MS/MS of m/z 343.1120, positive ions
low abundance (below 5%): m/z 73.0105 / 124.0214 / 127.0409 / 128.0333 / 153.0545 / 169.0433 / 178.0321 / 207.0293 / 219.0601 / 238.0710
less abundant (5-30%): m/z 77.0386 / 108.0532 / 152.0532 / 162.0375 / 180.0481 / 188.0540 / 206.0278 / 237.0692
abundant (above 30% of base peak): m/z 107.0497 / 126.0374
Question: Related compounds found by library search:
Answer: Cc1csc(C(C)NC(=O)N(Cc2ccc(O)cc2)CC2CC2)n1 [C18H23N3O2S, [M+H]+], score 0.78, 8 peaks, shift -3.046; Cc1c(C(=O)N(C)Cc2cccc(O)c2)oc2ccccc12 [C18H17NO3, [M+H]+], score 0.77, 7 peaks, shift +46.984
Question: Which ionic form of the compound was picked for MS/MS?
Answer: [M+H]+
Question: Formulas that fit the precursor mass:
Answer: C8H14ClF3N10 (+1.1 ppm), C18H18N2O3S (+2.7 ppm), C14H22F3O2PS (+5.0 ppm), C15H16F2N2O5 (+5.8 ppm); 89 CHNOPSFCl formulas within 10 ppm
Question: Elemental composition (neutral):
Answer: C18H18N2O3S
Question: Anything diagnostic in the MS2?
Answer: 107.0497 = hydroxybenzyl; 77.0386 = phenyl
Question: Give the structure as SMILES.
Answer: CC1Sc2ccc(C(=O)N(C)Cc3ccc(O)cc3)cc2NC1=O
Question: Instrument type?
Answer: Bruker timsTOF Pro 2
Question: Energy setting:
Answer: 40 eV
Question: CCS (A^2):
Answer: 186.6
